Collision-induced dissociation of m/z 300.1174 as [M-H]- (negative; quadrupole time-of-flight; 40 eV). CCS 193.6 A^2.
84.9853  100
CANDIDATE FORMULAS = C16H19N3OS (-0.7 ppm), C14H21FNO3P (+1.2 ppm), C10H24ClN3O3S (+6.6 ppm), C15H24ClNOS (-6.8 ppm); 32 CHNOPSFCl formulas within 10 ppm
FORMULA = C16H19N3OS
PRECURSOR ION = C16H18N3OS-
SMILES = CC(C)C1CC(CNC(=O)c2cnns2)c2ccccc21
NAME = N-{[(1R,3S)-3-(propan-2-yl)-2,3-dihydro-1H-inden-1-yl]methyl}-1,2,3-thiadiazole-5-carboxamide
